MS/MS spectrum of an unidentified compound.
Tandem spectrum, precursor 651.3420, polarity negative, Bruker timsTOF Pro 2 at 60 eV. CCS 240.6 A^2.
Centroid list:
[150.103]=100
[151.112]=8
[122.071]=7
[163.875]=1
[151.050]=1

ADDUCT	[2M-H]-
FORMULA	C18H22N4O2
SMILES	Cn1c(CN2Cc3ccccc3C(C(=O)O)C2)nnc1C1CCC1
NAME	2-[(5-cyclobutyl-4-methyl-4H-1,2,4-triazol-3-yl)methyl]-1,2,3,4-tetrahydroisoquinoline-4-carboxylic acid
